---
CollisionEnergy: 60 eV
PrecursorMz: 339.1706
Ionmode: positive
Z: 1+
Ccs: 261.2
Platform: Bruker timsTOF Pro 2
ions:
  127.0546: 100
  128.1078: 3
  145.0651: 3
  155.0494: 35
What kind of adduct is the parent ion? [M+H]+. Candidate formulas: C12H24ClFN6O2 (0.0 ppm), C20H22N2O3 (+0.8 ppm), C15H23ClN6O (+3.4 ppm); 45 CHNOPSFCl formulas within 10 ppm. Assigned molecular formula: C20H22N2O3. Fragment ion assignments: 155.0494 C11H7O+, 127.0546 C10H7+. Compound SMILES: O=C(NCC(=O)N1CCOCC12CCC2)c1ccc2ccccc2c1.
